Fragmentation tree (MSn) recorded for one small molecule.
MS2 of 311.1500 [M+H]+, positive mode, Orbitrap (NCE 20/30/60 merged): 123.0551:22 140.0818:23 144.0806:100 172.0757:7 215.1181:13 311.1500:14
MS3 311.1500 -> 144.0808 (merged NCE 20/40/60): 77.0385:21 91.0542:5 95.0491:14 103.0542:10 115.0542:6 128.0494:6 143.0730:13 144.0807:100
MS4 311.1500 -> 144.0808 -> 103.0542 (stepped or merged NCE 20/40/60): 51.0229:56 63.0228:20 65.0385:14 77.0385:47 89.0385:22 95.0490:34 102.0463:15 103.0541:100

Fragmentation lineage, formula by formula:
C17H19N4O2+ -(C7H9N3O2)-> C10H10N+ -(C2H3N)-> C8H7+
Predicted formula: C17H18N4O2
Structural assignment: Cn1cc(CC(=O)NCCn2ncccc2=O)c2ccccc21
